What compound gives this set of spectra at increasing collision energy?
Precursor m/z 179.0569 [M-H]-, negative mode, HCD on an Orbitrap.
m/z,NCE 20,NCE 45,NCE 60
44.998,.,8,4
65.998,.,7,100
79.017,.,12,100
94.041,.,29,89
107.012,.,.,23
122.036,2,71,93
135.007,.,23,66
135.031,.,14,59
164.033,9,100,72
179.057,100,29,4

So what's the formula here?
C7H8N4O2
Elucidated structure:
Cn1c(=O)c2[nH]cnc2n(C)c1=O
Compound:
theophylline
Where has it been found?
Paullinia cupana, Ilex paraguariensis, Theobroma cacao, Camellia sinensis and others
